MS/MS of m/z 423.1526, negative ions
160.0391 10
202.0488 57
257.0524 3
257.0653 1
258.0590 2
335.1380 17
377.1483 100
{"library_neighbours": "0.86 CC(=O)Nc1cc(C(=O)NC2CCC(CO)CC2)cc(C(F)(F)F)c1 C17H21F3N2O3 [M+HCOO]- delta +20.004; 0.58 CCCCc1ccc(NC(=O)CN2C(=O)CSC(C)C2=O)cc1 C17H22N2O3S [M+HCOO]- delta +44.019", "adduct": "[M+HCOO]-", "formula": "C20H21F3N2O2", "groups": "amide, benzene ring, trifluoromethyl", "smiles": "CC(=O)Nc1cc(C(=O)NCC(C)(C)c2ccccc2)cc(C(F)(F)F)c1", "instrument": "Bruker timsTOF Pro 2", "collision_energy": "40 eV", "ccs": "200.0"}
